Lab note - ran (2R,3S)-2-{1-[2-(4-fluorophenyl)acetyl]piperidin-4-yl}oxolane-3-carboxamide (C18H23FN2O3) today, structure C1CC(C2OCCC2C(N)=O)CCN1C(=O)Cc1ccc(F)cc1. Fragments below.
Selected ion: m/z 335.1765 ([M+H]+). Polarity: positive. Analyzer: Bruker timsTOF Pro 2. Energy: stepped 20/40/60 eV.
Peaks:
Major, above 30% of base peak: 109.046 / 182.118 / 199.145 / 335.177 | Moderate, 5-30%: 153.095 / 164.107 / 318.151 | Minor, below 5%: 79.055 / 83.030 / 91.055 / 93.070 / 96.081 / 107.086 / 110.097 / 119.086 / 135.081 / 137.097 / 152.108 / 170.117 / 181.134
Collision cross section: 178.8
